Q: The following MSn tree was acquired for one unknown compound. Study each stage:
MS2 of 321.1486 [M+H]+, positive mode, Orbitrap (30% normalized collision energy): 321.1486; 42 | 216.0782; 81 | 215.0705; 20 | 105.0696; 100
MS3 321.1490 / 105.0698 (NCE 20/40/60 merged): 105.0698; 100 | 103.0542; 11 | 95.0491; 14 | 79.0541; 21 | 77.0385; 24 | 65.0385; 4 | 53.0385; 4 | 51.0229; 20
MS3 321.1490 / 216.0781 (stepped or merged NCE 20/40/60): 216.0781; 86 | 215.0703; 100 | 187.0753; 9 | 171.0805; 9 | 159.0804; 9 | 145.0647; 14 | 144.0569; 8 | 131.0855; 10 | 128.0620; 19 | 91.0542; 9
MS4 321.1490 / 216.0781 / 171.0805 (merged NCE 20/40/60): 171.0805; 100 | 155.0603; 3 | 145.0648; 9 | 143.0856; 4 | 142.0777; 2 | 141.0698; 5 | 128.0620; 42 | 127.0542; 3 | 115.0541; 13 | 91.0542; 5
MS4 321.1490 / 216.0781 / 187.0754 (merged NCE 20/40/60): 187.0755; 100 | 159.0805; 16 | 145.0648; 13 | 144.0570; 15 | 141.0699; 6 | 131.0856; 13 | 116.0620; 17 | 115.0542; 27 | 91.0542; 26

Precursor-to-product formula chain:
C21H21O3+, minus C13H12O3 gives C8H9+
C21H21O3+, minus C8H9 gives C13H12O3+, minus CHO2 gives C12H11O+
C21H21O3+, minus C8H9 gives C13H12O3+, minus CHO gives C12H11O2+
{"formula": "C21H20O3", "smiles": "c1cc(C)cc(COc2cc(C)cc3oc(=O)c4c(c23)CCC4)c1"}
